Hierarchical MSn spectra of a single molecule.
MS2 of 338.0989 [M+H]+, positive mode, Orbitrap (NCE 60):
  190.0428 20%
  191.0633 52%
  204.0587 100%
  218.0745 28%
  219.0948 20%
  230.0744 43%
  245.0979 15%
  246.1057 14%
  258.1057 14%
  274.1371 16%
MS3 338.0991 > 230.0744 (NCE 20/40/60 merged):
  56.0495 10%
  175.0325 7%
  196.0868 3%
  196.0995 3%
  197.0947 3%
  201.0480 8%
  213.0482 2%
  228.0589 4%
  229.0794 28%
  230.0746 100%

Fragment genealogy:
C15H20N3O2S2+ -(C3H8O2S)-> C12H12N3S+
FORMULA: C15H19N3O2S2
SMILES: CC1(C)CN(c2ncnc3sc4c(c23)CCC4)CCS1(=O)=O
